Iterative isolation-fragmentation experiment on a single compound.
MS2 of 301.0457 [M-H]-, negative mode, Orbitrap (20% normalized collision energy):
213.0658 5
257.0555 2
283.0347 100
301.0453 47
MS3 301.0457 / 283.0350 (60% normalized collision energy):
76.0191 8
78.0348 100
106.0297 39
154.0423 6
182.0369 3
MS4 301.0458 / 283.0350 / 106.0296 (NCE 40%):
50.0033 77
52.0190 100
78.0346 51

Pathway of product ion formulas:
C14H9N2O6-, minus H2O gives C14H7N2O5-, minus C8H3NO4 gives C6H4NO-
Q: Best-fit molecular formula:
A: C14H10N2O6
Q: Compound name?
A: Olsalazine
Q: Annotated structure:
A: O=C(O)c1cc(N=Nc2ccc(O)c(C(=O)O)c2)ccc1O
